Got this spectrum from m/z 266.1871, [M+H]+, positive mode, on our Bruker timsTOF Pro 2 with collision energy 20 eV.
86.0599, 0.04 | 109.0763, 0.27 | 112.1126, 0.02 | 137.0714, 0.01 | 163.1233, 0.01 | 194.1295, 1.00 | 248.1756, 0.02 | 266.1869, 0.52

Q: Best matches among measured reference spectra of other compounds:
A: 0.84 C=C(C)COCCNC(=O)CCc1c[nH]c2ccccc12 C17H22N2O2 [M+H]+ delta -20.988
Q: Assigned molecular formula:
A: C14H23N3O2
Q: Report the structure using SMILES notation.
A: Cc1cc(C)n(CC(=O)N2CC(C)OCC2(C)C)n1
